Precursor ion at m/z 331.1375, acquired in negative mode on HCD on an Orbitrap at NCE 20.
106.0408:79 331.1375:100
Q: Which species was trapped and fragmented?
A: [M-H]-
Q: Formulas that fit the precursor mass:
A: C17H18F2N4O (-0.3 ppm), C9H20ClF3N8 (-1.1 ppm), C14H25ClN4OS (+3.1 ppm); 26 CHNOPSFCl formulas within 5 ppm
Q: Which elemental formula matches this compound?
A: C17H18F2N4O
Q: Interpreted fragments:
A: 106.0408 C5H4N3-
Q: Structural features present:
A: amide, secondary amine, benzene ring, piperidine, pyrazole, aryl fluoride
Q: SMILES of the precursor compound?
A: O=C(C1NCc2[nH]ncc21)N1CCC(c2cccc(F)c2F)CC1
